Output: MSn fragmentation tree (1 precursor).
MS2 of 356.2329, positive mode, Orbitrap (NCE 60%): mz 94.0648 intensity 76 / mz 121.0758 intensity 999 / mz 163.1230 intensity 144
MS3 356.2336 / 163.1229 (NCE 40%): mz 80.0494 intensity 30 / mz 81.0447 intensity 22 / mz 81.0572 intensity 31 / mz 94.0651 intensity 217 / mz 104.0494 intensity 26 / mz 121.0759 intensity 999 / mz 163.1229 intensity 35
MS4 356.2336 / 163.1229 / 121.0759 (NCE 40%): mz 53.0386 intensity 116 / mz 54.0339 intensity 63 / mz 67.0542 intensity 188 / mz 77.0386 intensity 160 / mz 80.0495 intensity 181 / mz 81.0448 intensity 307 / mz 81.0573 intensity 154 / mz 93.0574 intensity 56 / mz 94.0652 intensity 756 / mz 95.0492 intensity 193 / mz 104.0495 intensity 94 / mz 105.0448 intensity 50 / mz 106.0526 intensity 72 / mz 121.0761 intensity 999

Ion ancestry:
C21H30N3O2+, minus C11H15NO2 gives C10H15N2+, minus C3H6 gives C7H9N2+
ADDUCT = [M+H]+
FORMULA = C21H29N3O2
SMILES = C1Cc2cn(C(C)C)nc2C(NC(=O)Cc2cccc(OC(C)C)c2)C1
NAME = N-[2-(propan-2-yl)-4,5,6,7-tetrahydro-2H-indazol-7-yl]-2-[3-(propan-2-yloxy)phenyl]acetamide
